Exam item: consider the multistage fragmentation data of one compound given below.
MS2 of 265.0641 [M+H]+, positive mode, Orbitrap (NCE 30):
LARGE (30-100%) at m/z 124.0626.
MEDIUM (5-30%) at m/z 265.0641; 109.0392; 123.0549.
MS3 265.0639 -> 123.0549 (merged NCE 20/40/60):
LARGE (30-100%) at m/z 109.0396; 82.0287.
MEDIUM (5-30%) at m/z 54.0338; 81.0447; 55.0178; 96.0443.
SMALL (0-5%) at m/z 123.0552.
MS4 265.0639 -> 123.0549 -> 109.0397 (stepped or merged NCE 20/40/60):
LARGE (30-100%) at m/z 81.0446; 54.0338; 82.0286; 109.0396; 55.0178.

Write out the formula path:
C12H13N2O3S+ -(C6H6O2S)-> C6H7N2O+ -(CH2)-> C5H5N2O+
Formula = C12H12N2O3S
Smiles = COc1ccc(NS(=O)(=O)c2ccccc2)cn1
